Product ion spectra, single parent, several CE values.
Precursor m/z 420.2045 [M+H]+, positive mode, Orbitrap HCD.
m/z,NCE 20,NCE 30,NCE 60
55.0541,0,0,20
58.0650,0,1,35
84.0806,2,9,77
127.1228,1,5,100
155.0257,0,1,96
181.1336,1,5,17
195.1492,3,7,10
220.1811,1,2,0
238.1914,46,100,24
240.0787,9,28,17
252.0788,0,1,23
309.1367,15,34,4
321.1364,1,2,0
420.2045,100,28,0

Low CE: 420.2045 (C22H31ClN3O3+) most intense. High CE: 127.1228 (C7H15N2+) most intense.
{"fragments": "309.1367 C16H22ClN2O2+, 252.0788 C13H15ClNO2+, 240.0787 C12H15ClNO2+, 238.1914 C13H24N3O+, 181.1336 C10H17N2O+, 155.0257 C8H8ClO+, 127.1228 C7H15N2+, 84.0806 C5H10N+", "formula": "C22H30ClN3O3", "smiles": "COc1ccc(CC(=O)N2CCCN(C3CCN(CC4CC4)C3=O)CC2)cc1Cl", "name": "3-{4-[2-(3-CHLORO-4-METHOXYPHENYL)ACETYL]-1,4-DIAZEPAN-1-YL}-1-(CYCLOPROPYLMETHYL)PYRROLIDIN-2-ONE"}
